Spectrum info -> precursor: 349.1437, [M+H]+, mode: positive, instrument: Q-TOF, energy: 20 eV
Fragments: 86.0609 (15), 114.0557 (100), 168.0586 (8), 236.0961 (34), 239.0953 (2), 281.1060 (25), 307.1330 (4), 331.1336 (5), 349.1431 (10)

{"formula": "C17H21ClN4O2", "smiles": "CC(=O)N(C)CC(=O)NC(C)C(c1ccccc1Cl)n1cccn1", "name": "N-[1-(2-chlorophenyl)-1-(1H-pyrazol-1-yl)propan-2-yl]-2-(N-methylacetamido)acetamide"}
